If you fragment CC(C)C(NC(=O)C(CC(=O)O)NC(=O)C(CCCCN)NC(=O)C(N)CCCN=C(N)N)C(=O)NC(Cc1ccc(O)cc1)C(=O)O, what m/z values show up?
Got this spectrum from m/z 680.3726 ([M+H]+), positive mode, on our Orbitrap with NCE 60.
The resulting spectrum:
peak_mz: [70.0647,72.0804,84.0804,112.0865,129.1018,140.0814,157.1079,191.1175]
i: [100,16,65,36,28,11,30,13]
